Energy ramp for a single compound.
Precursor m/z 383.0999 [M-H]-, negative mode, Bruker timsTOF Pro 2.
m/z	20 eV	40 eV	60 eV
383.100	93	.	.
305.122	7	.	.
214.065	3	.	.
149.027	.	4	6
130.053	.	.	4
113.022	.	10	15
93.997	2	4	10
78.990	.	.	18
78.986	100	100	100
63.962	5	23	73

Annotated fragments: 113.022 C6H3F2-, 78.986 CH3O2S-, 63.962 O2S-
Based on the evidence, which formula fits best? C16H18F2N4O3S
Common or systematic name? N-[(2,3-difluorophenyl)methyl]-5-methanesulfonyl-1-methyl-1H,4H,5H,6H,7H-pyrazolo[4,3-c]pyridine-4-carboxamide
Annotated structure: Cn1ncc2c1CCN(S(C)(=O)=O)C2C(=O)NCc1cccc(F)c1F
